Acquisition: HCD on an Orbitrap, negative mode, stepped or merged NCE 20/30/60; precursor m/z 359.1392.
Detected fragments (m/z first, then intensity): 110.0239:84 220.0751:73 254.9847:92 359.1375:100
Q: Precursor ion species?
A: [M-H]-
Q: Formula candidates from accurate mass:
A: C17H29ClN2S2 (+1.1 ppm), C15H30Cl2O5 (-1.5 ppm), C22H20N2O3 (-2.5 ppm), C16H25ClN2O5 (+3.5 ppm); 43 CHNOPSFCl formulas within 5 ppm
Q: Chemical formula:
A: C22H20N2O3
Q: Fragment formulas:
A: 220.0751 C15H10NO-; 110.0239 C5H4NO2-
Q: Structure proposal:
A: COc1ccc(C(CNC(=O)c2ccco2)c2c[nH]c3ccccc23)cc1
